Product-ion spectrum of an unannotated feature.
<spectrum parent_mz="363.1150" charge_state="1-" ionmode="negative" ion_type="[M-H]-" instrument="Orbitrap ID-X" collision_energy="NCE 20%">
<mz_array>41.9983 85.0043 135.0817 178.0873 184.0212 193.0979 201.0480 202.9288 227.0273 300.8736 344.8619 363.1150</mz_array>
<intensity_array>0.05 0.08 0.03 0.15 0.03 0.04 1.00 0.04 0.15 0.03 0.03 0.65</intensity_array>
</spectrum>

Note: [M-H]- assumed; M = 363.1150 + 1.0073 = 364.1223 Da.
Of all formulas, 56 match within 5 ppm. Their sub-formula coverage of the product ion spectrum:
C12H19F2N6O3P -0.4 ppm, 94%
C13H19ClF2N6O2 -0.9 ppm, 94%
C11H15F3N8O3 +1.0 ppm, 94%
C12H20N4O9 -2.1 ppm, 94%
C18H18F2N2O4 -3.3 ppm, 94%
Fragment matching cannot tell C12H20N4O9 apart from C18H18F2N2O4; the correct formula is C18H18F2N2O4 (-3.3 ppm, RDBE 10).
Can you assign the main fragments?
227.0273 C9H5F2N2O3-, loss of C9H12O
201.0480 C8H7F2N2O2-, loss of C10H10O2
178.0873 C10H12NO2-, loss of C8H5F2NO2
85.0043 C2HN2O2-, loss of C16H16F2O2
41.9983 CNO-, loss of C17H17F2NO3; cyanate
Cleaved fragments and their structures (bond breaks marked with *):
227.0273 *C(=O)NNC(=O)C(O)c1cc(F)cc(F)c1
201.0480 *NNC(=O)C(O)c1cc(F)cc(F)c1
178.0873 *NC(=O)c1ccc(O)c(C)c1CC
85.0043 *C(=O)NNC(*)=O
Class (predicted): Benzene and substituted derivatives / Phenylacetamides
Everything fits CCc1c(C(=O)NNC(=O)C(O)c2cc(F)cc(F)c2)ccc(O)c1C, a C18H18F2N2O4 molecule.
